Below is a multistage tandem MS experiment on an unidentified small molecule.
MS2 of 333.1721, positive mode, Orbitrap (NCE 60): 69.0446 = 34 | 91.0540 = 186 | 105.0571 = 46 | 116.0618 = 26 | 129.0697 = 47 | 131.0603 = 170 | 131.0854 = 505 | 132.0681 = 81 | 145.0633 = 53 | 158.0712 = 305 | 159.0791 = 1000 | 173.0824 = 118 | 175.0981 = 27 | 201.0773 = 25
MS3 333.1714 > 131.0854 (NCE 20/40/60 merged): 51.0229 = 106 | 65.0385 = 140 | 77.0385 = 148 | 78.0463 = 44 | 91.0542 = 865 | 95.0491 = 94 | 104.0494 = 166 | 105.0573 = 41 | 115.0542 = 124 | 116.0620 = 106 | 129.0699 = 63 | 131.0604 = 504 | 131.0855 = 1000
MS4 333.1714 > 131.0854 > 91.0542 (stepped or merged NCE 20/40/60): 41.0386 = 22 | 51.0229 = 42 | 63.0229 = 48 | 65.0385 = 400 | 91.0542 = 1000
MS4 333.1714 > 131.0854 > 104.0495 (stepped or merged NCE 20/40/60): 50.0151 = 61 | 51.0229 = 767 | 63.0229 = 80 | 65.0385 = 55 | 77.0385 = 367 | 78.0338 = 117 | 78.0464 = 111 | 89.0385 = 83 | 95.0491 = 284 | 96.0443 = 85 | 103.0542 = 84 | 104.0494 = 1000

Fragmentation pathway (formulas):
C20H21N4O+ -(C10H10N4O)-> C10H11+ -(C3H4)-> C7H7+
ADDUCT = [M+H]+
FORMULA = C20H20N4O
SMILES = Cc1ccccc1C1(C(=O)NCc2ccc(-n3ccnc3)nc2)CC1
